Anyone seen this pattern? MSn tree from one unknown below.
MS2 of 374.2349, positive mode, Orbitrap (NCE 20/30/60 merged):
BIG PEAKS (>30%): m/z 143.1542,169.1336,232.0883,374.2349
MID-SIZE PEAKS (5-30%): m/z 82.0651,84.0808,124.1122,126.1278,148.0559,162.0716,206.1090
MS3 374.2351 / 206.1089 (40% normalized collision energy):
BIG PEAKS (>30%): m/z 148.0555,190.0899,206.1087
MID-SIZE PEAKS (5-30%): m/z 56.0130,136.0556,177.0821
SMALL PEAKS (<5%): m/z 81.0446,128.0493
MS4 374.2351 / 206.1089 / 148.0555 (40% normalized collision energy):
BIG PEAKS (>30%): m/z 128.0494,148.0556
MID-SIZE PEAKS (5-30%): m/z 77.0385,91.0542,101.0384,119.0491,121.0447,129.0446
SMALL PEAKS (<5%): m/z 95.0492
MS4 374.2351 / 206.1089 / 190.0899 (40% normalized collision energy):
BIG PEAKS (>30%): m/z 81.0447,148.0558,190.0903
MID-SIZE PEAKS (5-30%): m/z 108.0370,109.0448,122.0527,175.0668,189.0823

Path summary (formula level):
C20H29FN5O+, minus C9H16N2O gives C11H13FN3+, minus C2H6N2 gives C9H7FN+
C20H29FN5O+, minus C9H16N2O gives C11H13FN3+, minus H2N gives C11H11FN2+
adduct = [M+H]+
formula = C20H28FN5O
smiles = CCCN1CCC(CNC(=O)NCc2ccc(-n3ccnc3C)c(F)c2)C1
